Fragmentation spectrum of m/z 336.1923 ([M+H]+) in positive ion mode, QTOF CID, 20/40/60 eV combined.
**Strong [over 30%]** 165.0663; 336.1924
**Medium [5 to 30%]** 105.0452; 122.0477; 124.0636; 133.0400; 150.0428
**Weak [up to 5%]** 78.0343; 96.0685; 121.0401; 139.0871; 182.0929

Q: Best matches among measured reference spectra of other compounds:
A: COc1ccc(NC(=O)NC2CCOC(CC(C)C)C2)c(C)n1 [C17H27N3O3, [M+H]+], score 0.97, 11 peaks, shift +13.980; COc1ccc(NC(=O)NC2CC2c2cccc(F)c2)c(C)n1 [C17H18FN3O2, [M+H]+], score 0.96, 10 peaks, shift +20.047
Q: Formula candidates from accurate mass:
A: C17H25N3O4 (+1.5 ppm), C15H27F2N3OS (+2.2 ppm), C12H26ClN7O2 (+4.1 ppm), C15H22FN7O (-5.9 ppm), C12H23F2N7O2 (-9.3 ppm); 27 CHNOPSFCl formulas within 10 ppm
Q: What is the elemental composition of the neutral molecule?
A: C17H25N3O4
Q: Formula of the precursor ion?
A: C17H26N3O4+
Q: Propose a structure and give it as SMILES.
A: COc1ccc(NC(=O)NC(C)C2CC(C(=O)O)C2(C)C)c(C)n1
